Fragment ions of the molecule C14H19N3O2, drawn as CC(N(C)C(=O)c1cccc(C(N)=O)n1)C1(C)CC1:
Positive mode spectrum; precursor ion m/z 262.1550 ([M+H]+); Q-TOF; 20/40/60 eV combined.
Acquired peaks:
strong (>30%): 92.0504 [C6H6N+] 104.0140 [C6H2NO+] 162.0685 [C8H8N3O+] 163.0489 [C8H7N2O2+] 180.0770 [C8H10N3O2+]
weak (<5%): 133.0030 158.1662
CCS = 158.0
